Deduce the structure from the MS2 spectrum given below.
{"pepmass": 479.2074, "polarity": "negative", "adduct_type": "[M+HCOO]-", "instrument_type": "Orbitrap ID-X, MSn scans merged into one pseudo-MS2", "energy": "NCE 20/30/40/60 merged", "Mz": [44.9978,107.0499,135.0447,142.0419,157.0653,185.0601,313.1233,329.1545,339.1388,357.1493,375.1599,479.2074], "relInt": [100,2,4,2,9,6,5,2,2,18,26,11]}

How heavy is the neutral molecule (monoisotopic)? 434.2105. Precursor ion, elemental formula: C25H32FO8-. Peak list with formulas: 185.0601 C12H9O2-; 157.0653 C11H9O-; 135.0447 C8H7O2-. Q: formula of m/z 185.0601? C12H9O2-. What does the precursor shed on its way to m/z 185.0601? C13H23FO6. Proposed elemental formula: C24H31FO6. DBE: 9. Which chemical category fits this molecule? Hydroxysteroids. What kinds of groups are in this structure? ketone, alcohol, steroid-type tetracycle. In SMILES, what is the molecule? CC1(C)OC2CC3C4CC(F)C5=CC(=O)C=CC5(C)C4C(O)CC3(C)C2(C(=O)CO)O1. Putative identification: flunisolide.
